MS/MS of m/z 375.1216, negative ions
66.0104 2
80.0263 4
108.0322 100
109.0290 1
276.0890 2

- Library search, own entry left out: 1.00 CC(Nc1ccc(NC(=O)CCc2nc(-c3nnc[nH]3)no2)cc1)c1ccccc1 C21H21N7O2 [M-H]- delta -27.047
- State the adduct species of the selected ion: [M-H]-
- Predicted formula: C19H16N6O3
- formula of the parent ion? C19H15N6O3-
- Exercise: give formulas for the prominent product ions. 108.0322 C3H2N5-
- What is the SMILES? O=C(CCc1nc(-c2nnc[nH]2)no1)Nc1ccc(Oc2ccccc2)cc1
- Instrument: Bruker timsTOF Pro 2
- Which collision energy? 20/40/60 eV combined
- CCS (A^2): 196.4
